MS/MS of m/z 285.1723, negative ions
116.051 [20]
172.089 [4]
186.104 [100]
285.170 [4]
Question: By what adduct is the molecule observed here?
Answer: [M-H]-
Question: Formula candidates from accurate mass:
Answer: C8H24ClFN8 (-0.3 ppm), C16H22N4O (+0.8 ppm), C14H27N2O2P (-5.0 ppm), C11H22F4N4 (+5.3 ppm); 10 CHNOPSFCl formulas within 10 ppm
Question: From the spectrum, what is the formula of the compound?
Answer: C16H22N4O
Question: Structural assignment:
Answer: Cc1cccc(-c2nc(C)nn2CC(=O)NCC(C)C)c1
Question: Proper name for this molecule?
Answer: 2-[3-methyl-5-(3-methylphenyl)-1H-1,2,4-triazol-1-yl]-N-(2-methylpropyl)acetamide
Question: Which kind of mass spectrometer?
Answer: Bruker timsTOF Pro 2
Question: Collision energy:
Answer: stepped 20/40/60 eV
Question: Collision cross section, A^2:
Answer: 177.5
